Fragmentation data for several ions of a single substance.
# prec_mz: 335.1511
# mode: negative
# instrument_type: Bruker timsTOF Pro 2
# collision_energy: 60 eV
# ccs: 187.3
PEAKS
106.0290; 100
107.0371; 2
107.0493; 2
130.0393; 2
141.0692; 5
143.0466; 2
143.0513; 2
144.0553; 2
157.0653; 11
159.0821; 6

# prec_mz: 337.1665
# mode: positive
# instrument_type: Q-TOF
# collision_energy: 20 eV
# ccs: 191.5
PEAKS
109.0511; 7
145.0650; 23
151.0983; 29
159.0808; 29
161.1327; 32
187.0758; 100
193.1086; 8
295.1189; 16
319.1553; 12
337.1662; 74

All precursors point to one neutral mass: 336.1584 from 335.1511 as [M-H]-; 336.1592 from 337.1665 as [M+H]+.
Which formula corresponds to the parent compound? C19H20N4O2
What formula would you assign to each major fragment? from the [M-H]- precursor, 159.0821 C11H11O-, 157.0653 C11H9O-, 141.0692 C11H9-, 106.0290 C6H4NO-
Report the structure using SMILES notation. CC(C)n1cc(C#N)c(NC(=O)C2CC23CCOc2ccccc23)n1
